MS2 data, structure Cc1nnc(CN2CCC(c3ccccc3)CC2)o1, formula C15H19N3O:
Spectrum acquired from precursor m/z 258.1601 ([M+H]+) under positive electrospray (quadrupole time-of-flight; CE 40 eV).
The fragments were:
strong (>30%): 103.0549 [C8H7+] 131.0862 [C10H11+] 174.1288 [C12H16N+]
medium (5-30%): 70.0656 [C4H8N+] 91.0546 [C7H7+] 116.0628 [C9H8+] 129.0704 [C10H9+]
weak (<5%): 115.0554 [C9H7+]
CCS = 165.1
